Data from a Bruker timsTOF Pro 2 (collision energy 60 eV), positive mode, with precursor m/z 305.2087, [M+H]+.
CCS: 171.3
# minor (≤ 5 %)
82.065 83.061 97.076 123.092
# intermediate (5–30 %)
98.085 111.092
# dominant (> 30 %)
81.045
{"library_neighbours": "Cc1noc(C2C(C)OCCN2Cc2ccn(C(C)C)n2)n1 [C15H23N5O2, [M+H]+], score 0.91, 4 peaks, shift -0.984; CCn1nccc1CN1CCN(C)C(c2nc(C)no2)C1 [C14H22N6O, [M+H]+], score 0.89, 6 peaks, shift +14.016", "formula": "C15H24N6O", "fragments": "111.092 C6H11N2+; 98.085 C5H10N2+; 83.061 C4H7N2+; 81.045 C4H5N2+", "groups": "tertiary amine; piperazine; pyrazole", "smiles": "Cc1noc(C2CN(Cc3ccnn3C(C)C)CCN2C)n1", "name": "1-methyl-2-(3-methyl-1,2,4-oxadiazol-5-yl)-4-{[1-(propan-2-yl)-1H-pyrazol-5-yl]methyl}piperazine"}
